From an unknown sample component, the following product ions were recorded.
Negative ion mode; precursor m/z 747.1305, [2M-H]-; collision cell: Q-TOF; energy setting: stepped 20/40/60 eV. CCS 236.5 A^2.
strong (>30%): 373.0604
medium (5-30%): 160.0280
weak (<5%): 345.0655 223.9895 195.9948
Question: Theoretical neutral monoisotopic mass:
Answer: 374.0685
Question: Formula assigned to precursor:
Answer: C32H27N8O10S2-
Question: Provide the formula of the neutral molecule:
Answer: C16H14N4O5S
Question: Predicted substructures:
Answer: amide; aniline nitrogen; sulfonamide; benzene ring
Question: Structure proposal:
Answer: CNC(=O)c1ccc(NS(=O)(=O)c2ccc3[nH]c(=O)c(=O)[nH]c3c2)cc1
